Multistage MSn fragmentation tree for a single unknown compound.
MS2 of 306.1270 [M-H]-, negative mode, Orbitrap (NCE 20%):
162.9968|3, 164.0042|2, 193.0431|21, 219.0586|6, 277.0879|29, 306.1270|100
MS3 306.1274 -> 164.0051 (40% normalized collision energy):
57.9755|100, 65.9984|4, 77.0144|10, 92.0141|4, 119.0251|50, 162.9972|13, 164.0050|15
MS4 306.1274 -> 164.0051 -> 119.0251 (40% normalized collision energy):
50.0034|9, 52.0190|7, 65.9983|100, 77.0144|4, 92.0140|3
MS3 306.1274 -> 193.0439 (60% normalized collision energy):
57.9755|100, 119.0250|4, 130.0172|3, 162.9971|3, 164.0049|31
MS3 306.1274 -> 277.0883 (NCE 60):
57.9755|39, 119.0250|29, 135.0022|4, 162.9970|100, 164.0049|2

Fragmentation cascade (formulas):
C15H20N3O2S- -(C8H16NO)-> C7H4N2OS- -(CHS)-> C6H3N2O-
C15H20N3O2S- -(C6H11NO)-> C9H9N2OS-
C15H20N3O2S- -(C2H5)-> C13H15N3O2S-
1. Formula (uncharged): C15H21N3O2S
2. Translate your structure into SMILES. CCOc1ccc2nc(SCCN3CCOCC3)[nH]c2c1
3. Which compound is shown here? Fabomotizole
